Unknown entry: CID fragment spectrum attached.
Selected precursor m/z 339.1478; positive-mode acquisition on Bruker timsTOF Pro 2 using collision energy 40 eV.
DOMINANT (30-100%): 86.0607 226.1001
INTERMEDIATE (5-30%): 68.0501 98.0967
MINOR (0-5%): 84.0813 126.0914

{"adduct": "[M+H]+", "neutral_mass": "338.1397", "precursor_ion": "C17H24ClN2O3+", "fragments": "226.1001 C12H17ClNO+, 98.0967 C6H12N+, 86.0607 C4H8NO+, 68.0501 C4H6N+", "formula": "C17H23ClN2O3", "rdbe": "7", "groups": "amide; alcohol; secondary amine; benzene ring; piperidine; pyrrolidine; aryl chloride", "name": "(3R,5S)-5-{3-[(2-chlorophenoxy)methyl]piperidine-1-carbonyl}pyrrolidin-3-ol", "smiles": "O=C(C1CC(O)CN1)N1CCCC(COc2ccccc2Cl)C1"}
